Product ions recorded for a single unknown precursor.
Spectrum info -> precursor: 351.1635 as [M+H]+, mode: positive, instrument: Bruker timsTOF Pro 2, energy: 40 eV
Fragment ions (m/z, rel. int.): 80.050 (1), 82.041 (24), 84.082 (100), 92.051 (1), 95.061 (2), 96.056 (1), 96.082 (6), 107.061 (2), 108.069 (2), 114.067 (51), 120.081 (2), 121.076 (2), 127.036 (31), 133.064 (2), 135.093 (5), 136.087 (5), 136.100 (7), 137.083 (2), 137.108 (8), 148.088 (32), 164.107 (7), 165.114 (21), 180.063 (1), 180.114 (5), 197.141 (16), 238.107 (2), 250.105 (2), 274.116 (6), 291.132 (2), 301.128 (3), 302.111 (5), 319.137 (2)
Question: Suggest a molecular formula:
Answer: C17H20F2N4O2
Question: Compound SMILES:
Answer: COCc1n[nH]c(C2CCCCN2C(=O)Cc2cccc(F)c2F)n1
